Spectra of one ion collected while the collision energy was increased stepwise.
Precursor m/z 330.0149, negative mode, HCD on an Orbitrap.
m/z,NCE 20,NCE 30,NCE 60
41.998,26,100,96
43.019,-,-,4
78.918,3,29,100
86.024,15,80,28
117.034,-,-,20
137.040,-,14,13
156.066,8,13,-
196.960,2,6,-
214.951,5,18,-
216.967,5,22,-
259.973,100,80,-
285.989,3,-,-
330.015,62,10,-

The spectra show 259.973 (C9H8BrFNO2-) as the strongest signal at low energy, with 78.918 (Br-) taking its place at high energy.
Question: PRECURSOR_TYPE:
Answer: [M-H]-
Question: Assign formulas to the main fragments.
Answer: 259.973 C9H8BrFNO2-; 216.967 C8H7BrFO-; 214.951 C8H5BrFO-; 156.066 C7H10NO3-; 117.034 C8H5O-; 86.024 C3H4NO2-; 78.918 Br-; 41.998 CNO-
Question: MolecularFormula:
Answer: C13H15BrFNO3
Question: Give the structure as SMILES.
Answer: CC(O)(C(=O)NC1CC(O)C1)c1ccc(F)c(Br)c1
